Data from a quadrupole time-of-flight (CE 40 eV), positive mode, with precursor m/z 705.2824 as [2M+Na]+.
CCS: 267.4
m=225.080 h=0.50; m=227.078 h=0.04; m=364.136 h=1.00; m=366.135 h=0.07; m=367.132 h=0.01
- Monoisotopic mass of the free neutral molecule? 341.1461
- Assigned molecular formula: C17H24FNO3S
